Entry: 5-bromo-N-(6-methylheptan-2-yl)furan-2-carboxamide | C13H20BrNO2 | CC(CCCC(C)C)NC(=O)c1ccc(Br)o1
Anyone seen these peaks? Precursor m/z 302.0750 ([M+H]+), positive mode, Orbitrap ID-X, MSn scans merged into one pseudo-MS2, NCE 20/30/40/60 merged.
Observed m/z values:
large [> 30 %]	116.9333, 172.9232, 189.9497, 302.0752
medium [5–30 %]	44.0130, 53.0021, 57.0696, 66.0099, 71.0852
small [≤ 5 %]	118.9489, 144.9282
